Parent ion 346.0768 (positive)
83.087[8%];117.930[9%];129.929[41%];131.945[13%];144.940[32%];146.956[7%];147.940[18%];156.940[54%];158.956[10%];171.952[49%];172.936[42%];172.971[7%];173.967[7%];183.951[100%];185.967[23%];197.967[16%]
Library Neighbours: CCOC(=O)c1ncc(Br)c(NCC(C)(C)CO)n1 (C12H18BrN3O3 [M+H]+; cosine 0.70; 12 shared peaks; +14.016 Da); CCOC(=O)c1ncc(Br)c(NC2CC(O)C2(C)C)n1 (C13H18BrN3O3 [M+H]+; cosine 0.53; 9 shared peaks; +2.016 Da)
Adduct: [M+H]+
Neutral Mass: 345.0688
Formula: C13H20BrN3O3
Fragments: 197.967 C6H5BrN3+; 185.967 C5H5BrN3+; 183.951 C5H3BrN3+; 172.936 C4H2BrN2O+; 171.952 C4H3BrN3+; 158.956 C4H4BrN2+; 156.940 C4H2BrN2+; 83.087 C6H11+
Smiles: CCOC(=O)c1ncc(Br)c(NCC(O)C(C)(C)C)n1
Instrument: Bruker timsTOF Pro 2
Collision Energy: 60 eV
Ccs: 173.2
